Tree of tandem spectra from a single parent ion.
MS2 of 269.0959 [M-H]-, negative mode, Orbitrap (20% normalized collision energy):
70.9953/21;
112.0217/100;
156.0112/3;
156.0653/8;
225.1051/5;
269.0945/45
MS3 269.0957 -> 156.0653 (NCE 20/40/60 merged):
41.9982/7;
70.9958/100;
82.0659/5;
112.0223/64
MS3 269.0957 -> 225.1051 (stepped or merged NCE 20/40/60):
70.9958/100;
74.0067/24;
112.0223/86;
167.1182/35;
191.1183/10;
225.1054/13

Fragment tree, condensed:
C12H17N2O3S- -(CO2)-> C11H17N2OS-
{"formula": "C12H18N2O3S", "smiles": "C(=O)(O)C(NC(=O)c1sc(C)nc1C)C(C)CC"}
